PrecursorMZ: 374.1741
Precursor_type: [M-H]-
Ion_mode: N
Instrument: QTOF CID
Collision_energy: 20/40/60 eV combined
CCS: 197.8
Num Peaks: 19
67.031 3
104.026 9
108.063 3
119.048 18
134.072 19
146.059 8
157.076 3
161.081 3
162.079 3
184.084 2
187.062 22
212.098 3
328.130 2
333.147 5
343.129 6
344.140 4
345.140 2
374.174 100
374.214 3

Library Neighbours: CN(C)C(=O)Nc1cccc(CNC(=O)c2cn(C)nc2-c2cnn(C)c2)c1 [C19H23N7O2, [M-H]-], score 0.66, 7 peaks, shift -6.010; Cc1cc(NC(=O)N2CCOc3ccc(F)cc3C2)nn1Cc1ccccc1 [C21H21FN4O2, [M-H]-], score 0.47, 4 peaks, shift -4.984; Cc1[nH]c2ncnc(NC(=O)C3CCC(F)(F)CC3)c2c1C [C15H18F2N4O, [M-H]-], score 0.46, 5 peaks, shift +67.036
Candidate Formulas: C20H21N7O (+1.6 ppm), C14H31F2N3O2S2 (-3.2 ppm), C18H31Cl2N3O (-8.1 ppm); 65 CHNOPSFCl formulas within 10 ppm
Formula: C20H21N7O
Fragments: 343.129 C19H15N6O-; 187.062 C9H7N4O-; 146.059 C9H8NO-; 119.048 C8H7O-; 104.026 C5H2N3-
Smiles: c1c(CNC(=O)c2cn(C)nc2-c2cnn(C)c2)cccc1Cn1cccn1
